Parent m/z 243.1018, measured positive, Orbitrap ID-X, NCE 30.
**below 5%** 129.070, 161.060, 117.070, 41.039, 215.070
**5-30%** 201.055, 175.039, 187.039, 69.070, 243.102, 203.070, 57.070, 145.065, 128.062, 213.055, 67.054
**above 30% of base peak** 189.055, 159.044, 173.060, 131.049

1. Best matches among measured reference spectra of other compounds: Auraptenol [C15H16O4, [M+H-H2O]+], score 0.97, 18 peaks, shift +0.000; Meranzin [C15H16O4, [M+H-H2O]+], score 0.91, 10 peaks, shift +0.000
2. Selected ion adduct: [M+H-H2O]+
3. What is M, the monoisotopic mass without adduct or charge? 260.1049
4. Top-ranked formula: C15H16O4
5. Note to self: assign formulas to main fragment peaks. 189.055 C11H9O3+; 173.060 C11H9O2+; 159.044 C10H7O2+
6. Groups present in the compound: alcohol, methoxy, benzene ring
7. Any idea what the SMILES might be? COc1ccc2ccc(=O)oc2c1CC=C(C)CO
8. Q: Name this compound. Micromarin F
9. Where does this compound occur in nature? Micromelum minutum
